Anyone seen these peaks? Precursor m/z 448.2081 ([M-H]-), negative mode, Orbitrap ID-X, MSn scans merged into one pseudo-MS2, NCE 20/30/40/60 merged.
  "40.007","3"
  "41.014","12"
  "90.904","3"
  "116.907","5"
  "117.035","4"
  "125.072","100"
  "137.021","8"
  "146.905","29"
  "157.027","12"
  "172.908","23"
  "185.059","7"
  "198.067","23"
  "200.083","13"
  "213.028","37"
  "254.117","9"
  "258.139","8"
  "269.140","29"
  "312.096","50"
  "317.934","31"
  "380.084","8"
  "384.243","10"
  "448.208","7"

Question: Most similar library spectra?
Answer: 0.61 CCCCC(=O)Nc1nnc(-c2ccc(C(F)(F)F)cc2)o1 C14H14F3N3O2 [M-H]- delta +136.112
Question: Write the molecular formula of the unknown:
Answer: C23H32FN3O3S
Question: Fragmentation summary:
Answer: 125.072 C6H9N2O-, 41.014 CHN2-, 40.007 CN2-
Question: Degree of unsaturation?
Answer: 9
Question: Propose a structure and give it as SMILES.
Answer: CCCC(CCC)C(=O)N1CCCN(C2=NS(=O)(=O)C(c3ccc(F)cc3)=C2C)CC1
Question: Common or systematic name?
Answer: 1-{4-[5-(4-FLUOROPHENYL)-4-METHYL-1,1-DIOXIDO-3-ISOTHIAZOLYL]-1,4-DIAZEPAN-1-YL}-2-PROPYL-1-PENTANONE
